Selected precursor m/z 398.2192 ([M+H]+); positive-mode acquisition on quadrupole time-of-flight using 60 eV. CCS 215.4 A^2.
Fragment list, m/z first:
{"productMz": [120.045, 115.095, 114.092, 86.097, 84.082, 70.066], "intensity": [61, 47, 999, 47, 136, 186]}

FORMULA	C21H27N5O3
SMILES	CC1CC1C(=O)Nc1ccc(C(=O)Nc2cnn(CCN3CCOCC3)c2)cc1
NAME	4-(2-methylcyclopropaneamido)-N-{1-[2-(morpholin-4-yl)ethyl]-1H-pyrazol-4-yl}benzamide
